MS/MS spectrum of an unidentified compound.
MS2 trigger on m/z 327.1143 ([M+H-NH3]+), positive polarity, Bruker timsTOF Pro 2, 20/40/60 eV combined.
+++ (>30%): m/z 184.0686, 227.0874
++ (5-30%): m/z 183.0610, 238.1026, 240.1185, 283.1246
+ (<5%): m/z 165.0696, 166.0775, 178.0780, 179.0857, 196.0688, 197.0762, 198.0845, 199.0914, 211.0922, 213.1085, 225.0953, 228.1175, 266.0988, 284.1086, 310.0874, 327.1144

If [M+H-NH3]+ is correct, the neutral compound is 327.1143 + 16.0193 = 343.1336 Da.
How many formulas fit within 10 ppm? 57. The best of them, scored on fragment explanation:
C12H26ClN3O4S +0.9 ppm, 94%
C18H18FN3O3 +1.0 ppm, 94%
C11H26N3O5PS +1.4 ppm, 94%
Equal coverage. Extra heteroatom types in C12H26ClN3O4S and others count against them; C18H18FN3O3 stands (+1.0 ppm, RDBE 11).
Given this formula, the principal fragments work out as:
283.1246 C17H16FN2O+, loss of CO2
240.1185 C16H15FN+, loss of C2HNO3
227.0874 C15H12FO+, loss of C3H4N2O2
184.0686 C13H9F+, loss of C5H7N2O3
183.0610 C13H8F+, loss of C5H8N2O3
Parts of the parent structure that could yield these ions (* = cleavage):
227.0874 *C(=O)c1ccc(-c2ccc(C)c(C)c2)cc1F
Annotation: Cc1ccc(-c2ccc(C(=O)NC(C(N)=O)C(N)=O)c(F)c2)cc1C, C18H18FN3O3
